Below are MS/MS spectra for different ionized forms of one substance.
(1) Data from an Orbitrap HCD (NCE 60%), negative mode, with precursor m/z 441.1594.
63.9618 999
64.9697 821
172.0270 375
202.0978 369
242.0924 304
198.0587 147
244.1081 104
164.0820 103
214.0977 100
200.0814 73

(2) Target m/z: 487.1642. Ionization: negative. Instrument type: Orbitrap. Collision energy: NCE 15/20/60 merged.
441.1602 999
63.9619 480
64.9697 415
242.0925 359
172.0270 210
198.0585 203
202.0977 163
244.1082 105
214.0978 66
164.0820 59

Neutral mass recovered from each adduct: 442.1667 from 441.1594 as [M-H]-; 442.1660 from 487.1642 as [M+HCOO]-.
Formula: C22H26N4O4S
Fragments: from the [M+HCOO]- precursor, 441.1602 C22H25N4O4S-, 242.0925 C13H12N3O2-, 198.0585 C9H12NO2S-, 64.9697 HO2S-, 63.9619 O2S-
Name: 2-METHYL-N-(3-PHENYLPROPYL)-5-[4-(PYRROLIDINE-1-CARBONYL)-1H-PYRAZOL-5-YL]FURAN-3-SULFONAMIDE
Smiles: Cc1oc(-c2[nH]ncc2C(=O)N2CCCC2)cc1S(=O)(=O)NCCCc1ccccc1
